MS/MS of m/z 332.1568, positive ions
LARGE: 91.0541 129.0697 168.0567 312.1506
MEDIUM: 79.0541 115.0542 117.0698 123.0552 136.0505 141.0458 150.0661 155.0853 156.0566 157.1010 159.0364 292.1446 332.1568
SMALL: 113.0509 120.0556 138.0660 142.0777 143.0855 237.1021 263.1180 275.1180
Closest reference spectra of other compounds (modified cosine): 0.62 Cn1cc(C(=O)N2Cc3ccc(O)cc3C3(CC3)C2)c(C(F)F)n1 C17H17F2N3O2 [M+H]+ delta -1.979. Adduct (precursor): [M+H]+. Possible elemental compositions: C18H19F2N3O (-0.3 ppm), C10H21ClF3N7 (-1.2 ppm), C13H19F6N3 (+3.6 ppm); 21 CHNOPSFCl formulas within 5 ppm. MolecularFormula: C18H19F2N3O. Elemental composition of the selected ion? C18H20F2N3O+. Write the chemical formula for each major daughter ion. 312.1506 C18H19FN3O+, 129.0697 C10H9+, 91.0541 C7H7+. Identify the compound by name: 2-[3-(difluoromethyl)-1-methyl-1H-pyrazole-4-carbonyl]-6-phenyl-2-azaspiro[3.3]heptane. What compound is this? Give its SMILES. C12(CC(c3ccccc3)C1)CN(C(=O)c1cn(C)nc1C(F)F)C2. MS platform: Orbitrap ID-X. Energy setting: NCE 30.
